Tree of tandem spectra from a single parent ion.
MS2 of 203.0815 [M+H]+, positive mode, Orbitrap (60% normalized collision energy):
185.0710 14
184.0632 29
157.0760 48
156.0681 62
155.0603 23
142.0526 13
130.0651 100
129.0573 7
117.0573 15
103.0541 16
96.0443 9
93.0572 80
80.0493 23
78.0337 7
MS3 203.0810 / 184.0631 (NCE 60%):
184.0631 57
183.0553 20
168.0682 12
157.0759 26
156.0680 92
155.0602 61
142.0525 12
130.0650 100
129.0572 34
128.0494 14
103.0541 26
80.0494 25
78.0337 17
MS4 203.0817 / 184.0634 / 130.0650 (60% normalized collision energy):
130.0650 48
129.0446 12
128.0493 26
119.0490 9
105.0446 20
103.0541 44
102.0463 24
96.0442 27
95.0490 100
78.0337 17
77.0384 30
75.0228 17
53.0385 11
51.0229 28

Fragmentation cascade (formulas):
C11H11N2O2+, minus H3O gives C11H8N2O+
Formula: C11H10N2O2
Smiles: O=C(O)c1cccn1Cc1ccncc1
